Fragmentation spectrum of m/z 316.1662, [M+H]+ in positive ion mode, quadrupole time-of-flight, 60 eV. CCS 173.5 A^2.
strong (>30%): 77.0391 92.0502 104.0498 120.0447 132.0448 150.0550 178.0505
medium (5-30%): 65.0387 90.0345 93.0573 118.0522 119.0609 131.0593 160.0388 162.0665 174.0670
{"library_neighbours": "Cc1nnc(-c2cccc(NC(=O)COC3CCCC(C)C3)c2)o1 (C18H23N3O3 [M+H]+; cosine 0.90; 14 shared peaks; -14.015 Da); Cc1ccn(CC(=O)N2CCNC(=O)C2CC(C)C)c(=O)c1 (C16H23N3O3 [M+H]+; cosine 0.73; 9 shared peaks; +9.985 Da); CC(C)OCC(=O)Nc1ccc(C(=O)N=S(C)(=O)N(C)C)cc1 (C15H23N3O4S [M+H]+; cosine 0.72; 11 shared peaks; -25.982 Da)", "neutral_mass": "315.1583", "formula": "C17H21N3O3", "fragments": "162.0665 C8H8N3O+, 150.0550 C8H8NO2+, 132.0448 C8H6NO+, 120.0447 C7H6NO+, 118.0522 C7H6N2+, 104.0498 C7H6N+, 92.0502 C6H6N+, 77.0391 C6H5+", "diagnostic_ions": "77.0391 = phenyl", "smiles": "c1c(NC(=O)COC2CCCC(C)C2)cccc1-c1nnco1"}
